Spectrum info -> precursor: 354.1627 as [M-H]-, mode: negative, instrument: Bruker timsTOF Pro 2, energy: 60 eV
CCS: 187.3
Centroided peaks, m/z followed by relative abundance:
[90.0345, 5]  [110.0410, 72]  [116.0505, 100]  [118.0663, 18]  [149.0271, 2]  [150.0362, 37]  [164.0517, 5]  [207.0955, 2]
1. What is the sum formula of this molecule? C20H22FN3O2
2. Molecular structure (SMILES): CC(C(=O)N1CCc2ccccc21)N(C)CC(=O)Nc1cccc(F)c1
